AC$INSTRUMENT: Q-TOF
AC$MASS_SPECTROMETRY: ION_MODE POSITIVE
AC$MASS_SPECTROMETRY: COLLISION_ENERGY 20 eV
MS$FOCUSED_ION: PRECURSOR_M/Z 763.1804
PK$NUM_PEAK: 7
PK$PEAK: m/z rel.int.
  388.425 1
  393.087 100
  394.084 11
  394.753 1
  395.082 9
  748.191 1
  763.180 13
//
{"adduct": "[2M+Na]+", "formula": "C17H17F3N2O2S"}
